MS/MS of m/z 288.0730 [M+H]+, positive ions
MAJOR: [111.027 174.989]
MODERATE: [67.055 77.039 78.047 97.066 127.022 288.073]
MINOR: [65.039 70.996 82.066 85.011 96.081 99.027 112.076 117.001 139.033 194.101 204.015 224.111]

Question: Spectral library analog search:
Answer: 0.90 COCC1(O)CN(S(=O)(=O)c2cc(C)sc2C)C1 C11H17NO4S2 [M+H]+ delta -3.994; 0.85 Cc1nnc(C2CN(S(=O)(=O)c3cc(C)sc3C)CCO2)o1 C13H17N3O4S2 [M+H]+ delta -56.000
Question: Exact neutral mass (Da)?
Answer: 287.0650
Question: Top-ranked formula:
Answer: C12H17NO3S2
Question: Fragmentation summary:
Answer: 174.989 C6H7O2S2+, 112.076 C6H10NO+, 111.027 C6H7S+, 97.066 C6H9O+, 96.081 C6H10N+, 78.047 C6H6+, 77.039 C6H5+, 67.055 C5H7+
Question: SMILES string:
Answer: Cc1cc(S(=O)(=O)N2CC3(CCOC3)C2)c(C)s1
Question: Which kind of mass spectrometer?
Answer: Bruker timsTOF Pro 2
Question: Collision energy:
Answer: stepped 20/40/60 eV
Question: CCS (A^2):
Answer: 163.1
